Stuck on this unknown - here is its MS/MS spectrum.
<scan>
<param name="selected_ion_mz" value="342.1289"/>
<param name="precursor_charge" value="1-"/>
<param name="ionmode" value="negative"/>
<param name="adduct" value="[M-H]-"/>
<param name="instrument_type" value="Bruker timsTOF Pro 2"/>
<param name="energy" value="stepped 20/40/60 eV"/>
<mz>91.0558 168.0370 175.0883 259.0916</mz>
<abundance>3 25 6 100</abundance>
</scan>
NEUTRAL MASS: 343.1354
FRAGMENTS: 259.0916 C14H15N2OS-; 175.0883 C10H11N2O-; 168.0370 C7H8N2OS-
FORMULA: C18H21N3O2S
SMILES: O=C(CNC(=O)NC1CC1)NC(Cc1ccccc1)c1cccs1
